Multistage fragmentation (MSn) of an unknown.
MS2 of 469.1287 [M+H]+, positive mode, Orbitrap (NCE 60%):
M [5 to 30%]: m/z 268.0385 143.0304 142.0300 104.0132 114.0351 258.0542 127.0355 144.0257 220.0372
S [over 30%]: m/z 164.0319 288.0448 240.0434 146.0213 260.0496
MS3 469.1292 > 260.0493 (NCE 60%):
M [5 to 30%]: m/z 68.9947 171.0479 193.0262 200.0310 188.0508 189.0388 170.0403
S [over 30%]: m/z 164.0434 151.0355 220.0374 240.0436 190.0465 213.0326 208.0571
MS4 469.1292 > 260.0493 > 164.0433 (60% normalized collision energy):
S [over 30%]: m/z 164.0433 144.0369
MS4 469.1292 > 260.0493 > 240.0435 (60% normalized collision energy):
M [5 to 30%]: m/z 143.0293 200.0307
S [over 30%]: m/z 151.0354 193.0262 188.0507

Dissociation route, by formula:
C21H18F5N4O3+ -(C9H11N3O3)-> C12H7F5N+ -(FH)-> C12H6F4N+
Question: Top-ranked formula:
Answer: C21H17F5N4O3
Question: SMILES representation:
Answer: CN1CCCn2c1cc(OCc1cc(F)c(Oc3ccc(C(F)(F)F)nc3)c(F)c1)nc2=O
Question: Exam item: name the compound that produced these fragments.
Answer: Lp-PLA2-IN-1
